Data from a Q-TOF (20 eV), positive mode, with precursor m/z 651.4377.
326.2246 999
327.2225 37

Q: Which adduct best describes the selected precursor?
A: [2M+H]+
Q: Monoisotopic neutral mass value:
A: 325.2154
Q: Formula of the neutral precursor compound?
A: C20H27N3O
Q: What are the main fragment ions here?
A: 326.2246 C20H28N3O+
Q: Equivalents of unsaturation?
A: 9
